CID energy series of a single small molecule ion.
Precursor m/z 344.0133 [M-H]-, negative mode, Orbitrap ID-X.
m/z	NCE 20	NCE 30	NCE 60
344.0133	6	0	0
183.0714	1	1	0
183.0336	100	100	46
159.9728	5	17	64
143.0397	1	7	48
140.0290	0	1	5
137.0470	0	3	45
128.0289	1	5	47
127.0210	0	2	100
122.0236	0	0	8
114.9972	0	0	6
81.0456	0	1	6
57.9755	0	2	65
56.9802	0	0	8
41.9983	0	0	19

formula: C12H13Cl2N5OS
smiles: CCc1nnc(SCC(=O)Nc2cc(Cl)cc(Cl)c2)n1N
